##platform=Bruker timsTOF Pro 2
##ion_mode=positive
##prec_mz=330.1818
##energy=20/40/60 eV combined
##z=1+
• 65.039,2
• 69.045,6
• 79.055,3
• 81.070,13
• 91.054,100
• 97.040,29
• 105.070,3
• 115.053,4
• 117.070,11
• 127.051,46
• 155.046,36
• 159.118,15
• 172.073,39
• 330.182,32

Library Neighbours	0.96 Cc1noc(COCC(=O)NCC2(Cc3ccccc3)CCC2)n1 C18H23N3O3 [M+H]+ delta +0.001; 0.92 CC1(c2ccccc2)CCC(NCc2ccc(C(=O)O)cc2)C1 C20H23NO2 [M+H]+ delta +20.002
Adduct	[M+H]+
Formula	C18H23N3O3
Fragments	172.073 C6H10N3O3+; 159.118 C12H15+; 155.046 C6H7N2O3+; 127.051 C5H7N2O2+; 117.070 C9H9+; 97.040 C4H5N2O+; 91.054 C7H7+; 81.070 C6H9+
Smiles	Cc1noc(COCC(=O)NC2CCC(c3ccccc3)CC2)n1
